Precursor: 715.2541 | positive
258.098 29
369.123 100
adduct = [2M+Na]+
formula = C18H19FN2O4
precursor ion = C36H38F2N4NaO8+
instrument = Bruker timsTOF Pro 2
collision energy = stepped 20/40/60 eV
ccs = 261.0
